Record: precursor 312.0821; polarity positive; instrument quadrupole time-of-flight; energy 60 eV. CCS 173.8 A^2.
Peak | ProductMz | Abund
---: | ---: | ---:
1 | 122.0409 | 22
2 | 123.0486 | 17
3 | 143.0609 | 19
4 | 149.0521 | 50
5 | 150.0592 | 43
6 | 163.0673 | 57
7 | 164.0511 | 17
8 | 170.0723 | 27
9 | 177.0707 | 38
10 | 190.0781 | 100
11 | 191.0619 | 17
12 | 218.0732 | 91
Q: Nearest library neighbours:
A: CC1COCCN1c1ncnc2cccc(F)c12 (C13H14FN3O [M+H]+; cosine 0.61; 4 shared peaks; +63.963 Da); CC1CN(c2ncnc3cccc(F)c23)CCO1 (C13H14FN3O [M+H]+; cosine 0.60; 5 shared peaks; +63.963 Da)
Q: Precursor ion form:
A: [M+H]+
Q: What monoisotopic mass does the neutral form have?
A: 311.0740
Q: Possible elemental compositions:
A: C11H19FNO4PS (-2.6 ppm), C13H14FN3O3S (+2.7 ppm), C7H15Cl2N9O (-9.1 ppm); 63 CHNOPSFCl formulas within 10 ppm
Q: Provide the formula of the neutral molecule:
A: C13H14FN3O3S
Q: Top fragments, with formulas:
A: 218.0732 C11H9FN3O+; 190.0781 C10H9FN3+; 163.0673 C9H8FN2+
Q: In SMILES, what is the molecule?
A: CCS(=O)(=O)CC(=O)Nc1ccc(-n2cccn2)c(F)c1
Q: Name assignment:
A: 2-(ethanesulfonyl)-N-[3-fluoro-4-(1H-pyrazol-1-yl)phenyl]acetamide
